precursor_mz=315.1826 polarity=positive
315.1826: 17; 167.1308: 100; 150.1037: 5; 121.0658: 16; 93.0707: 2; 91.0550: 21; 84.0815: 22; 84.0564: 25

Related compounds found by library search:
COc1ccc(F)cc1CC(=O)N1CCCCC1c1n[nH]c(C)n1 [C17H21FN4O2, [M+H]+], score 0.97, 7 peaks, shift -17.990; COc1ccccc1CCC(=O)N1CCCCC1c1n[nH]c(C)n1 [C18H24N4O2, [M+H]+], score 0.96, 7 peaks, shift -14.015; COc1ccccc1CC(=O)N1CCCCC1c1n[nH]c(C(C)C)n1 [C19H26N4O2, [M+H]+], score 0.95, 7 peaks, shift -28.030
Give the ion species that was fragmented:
[M+H]+
Which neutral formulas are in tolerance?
C9H24ClFN8O (+2.4 ppm), C17H22N4O2 (+3.3 ppm), C12H23ClN8 (+6.1 ppm), C13H28ClFN2O3 (-6.1 ppm); 27 CHNOPSFCl formulas within 10 ppm
Formula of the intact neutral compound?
C17H22N4O2
Composition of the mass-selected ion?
C17H23N4O2+
Give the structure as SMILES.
COc1ccccc1CC(=O)N1CCCCC1c1n[nH]c(C)n1
Instrument:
Bruker timsTOF Pro 2
Energy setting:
stepped 20/40/60 eV
